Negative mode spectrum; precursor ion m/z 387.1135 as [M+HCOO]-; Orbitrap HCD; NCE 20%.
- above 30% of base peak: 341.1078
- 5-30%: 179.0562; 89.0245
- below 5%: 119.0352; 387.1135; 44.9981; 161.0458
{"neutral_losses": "CH2O2 (formic acid from the adduct) to 341.1078", "formula": "C12H22O11", "name": "trehalose", "smiles": "OCC1OC(OC2OC(CO)C(O)C(O)C2O)C(O)C(O)C1O"}
